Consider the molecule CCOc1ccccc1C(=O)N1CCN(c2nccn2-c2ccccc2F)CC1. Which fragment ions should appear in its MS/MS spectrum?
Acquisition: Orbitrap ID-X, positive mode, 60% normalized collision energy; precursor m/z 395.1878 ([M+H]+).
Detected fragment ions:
[
55.0180 / 6 = C3H3O+
65.0387 / 3 = C5H5+
91.0544 / 8 = C7H7+
93.0701 / 19 = C7H9+
95.0494 / 2 = C6H7O+
103.0545 / 11 = C8H7+
121.0289 / 52 = C7H5O2+
121.0652 / 100 = C8H9O+
131.0497 / 21 = C9H7O+
149.0604 / 18 = C9H9O2+
]
